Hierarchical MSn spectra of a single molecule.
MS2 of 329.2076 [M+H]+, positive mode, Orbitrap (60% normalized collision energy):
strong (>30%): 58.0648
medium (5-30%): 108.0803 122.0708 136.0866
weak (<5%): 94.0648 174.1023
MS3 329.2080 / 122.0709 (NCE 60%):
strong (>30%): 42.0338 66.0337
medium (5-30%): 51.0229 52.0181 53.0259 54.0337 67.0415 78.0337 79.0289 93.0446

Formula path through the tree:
C17H25N6O+, minus C11H17N3O gives C6H8N3+
Formula	C17H24N6O
Smiles	Cc1ccc(N2CC3CN(Cc4nc(C(C)C)no4)CC3C2)nn1
